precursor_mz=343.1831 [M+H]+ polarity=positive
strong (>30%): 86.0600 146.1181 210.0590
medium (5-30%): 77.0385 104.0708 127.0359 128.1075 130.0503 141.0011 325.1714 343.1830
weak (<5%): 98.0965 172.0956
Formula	C17H24F2N2O3
Precursor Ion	C17H25F2N2O3+
Smiles	CC(O)CC1COCCN1C(=O)NCC(C)c1ccc(F)cc1F
Instrument	Bruker timsTOF Pro 2
Collision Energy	20/40/60 eV combined
Ccs	173.6
